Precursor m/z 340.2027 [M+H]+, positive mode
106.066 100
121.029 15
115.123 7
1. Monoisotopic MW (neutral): 339.1947
2. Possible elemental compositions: C20H25N3O2 (+2.2 ppm), C10H26FN9OS (-3.2 ppm), C12H29N5O4S (+4.1 ppm), C12H30ClN7S (-5.2 ppm), C17H29N3O2S (-7.7 ppm); 29 CHNOPSFCl formulas within 10 ppm
3. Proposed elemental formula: C20H25N3O2
4. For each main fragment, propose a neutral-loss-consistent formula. 121.029 C7H5O2+, 115.123 C6H15N2+, 106.066 C7H8N+
5. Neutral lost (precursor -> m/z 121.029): C13H21N3
6. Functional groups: amide, phenol, tertiary amine, benzene ring, piperazine
7. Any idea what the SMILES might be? CCN1CCN(Cc2ccc(NC(=O)c3ccccc3O)cc2)CC1
8. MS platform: Bruker timsTOF Pro 2
9. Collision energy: 40 eV
10. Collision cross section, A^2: 194.4
